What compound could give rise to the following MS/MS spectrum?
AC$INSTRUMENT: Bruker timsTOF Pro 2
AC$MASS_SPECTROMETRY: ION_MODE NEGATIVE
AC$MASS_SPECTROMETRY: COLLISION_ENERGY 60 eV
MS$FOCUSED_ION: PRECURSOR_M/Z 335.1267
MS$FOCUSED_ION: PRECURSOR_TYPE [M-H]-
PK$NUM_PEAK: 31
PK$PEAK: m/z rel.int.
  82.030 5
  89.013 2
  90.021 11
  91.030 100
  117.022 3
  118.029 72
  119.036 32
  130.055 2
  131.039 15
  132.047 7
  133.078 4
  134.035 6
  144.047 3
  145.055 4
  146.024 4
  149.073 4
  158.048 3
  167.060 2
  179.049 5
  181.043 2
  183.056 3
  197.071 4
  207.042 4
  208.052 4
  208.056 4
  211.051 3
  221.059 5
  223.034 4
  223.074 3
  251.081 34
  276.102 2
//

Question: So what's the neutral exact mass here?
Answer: 336.1335
Question: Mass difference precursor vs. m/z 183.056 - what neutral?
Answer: C6H8N4O
Question: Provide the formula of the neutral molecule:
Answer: C17H16N6O2
Question: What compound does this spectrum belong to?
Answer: N-[5-(cyclopropylcarbamoyl)-2-methylphenyl]-3H-[1,2,3]triazolo[4,5-b]pyridine-6-carboxamide
Question: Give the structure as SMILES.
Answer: Cc1ccc(C(=O)NC2CC2)cc1NC(=O)c1cnc2[nH]nnc2c1
